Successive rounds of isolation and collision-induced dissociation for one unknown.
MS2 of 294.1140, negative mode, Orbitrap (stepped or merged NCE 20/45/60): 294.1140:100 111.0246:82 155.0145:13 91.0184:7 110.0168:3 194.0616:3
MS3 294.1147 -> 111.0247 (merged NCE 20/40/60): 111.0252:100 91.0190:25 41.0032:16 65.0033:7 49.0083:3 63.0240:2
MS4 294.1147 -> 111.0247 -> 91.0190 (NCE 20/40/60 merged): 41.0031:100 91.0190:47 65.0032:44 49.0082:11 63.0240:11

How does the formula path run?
C15H17FNO4- -(C9H13NO3)-> C6H4FO- -(FH)-> C6H3O-
Q: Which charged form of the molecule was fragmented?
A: [M-H]-
Q: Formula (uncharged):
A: C15H18FNO4
Q: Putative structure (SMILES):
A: CC1CN(C(=O)c2c(O)cccc2F)CC2(CCOC2)O1
